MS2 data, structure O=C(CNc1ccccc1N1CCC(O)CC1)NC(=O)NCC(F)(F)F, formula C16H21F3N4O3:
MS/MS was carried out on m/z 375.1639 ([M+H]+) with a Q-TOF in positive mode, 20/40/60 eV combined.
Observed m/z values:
375.164 = 14 <C16H22F3N4O3+>; 276.135 = 100 <C14H18N3O3+>; 258.124 = 10 <C14H16N3O2+>; 187.124 = 19; 173.108 = 18; 161.108 = 10 <C10H13N2+>; 133.076 = 30 <C8H9N2+>
CCS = 183.8
